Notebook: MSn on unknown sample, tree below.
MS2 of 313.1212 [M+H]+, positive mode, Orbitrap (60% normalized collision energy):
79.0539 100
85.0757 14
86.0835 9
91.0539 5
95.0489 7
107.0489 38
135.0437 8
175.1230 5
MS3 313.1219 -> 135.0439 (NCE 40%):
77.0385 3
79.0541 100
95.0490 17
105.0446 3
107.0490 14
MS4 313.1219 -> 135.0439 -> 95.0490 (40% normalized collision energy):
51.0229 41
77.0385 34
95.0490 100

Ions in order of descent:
C14H21N2O4S+ -(C6H14N2O2S)-> C8H7O2+ -(C2O)-> C6H7O+
{"formula": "C14H20N2O4S", "smiles": "c1cccc(C(C(=O)O)N2CCN(S(=O)(=O)CC)CC2)c1"}
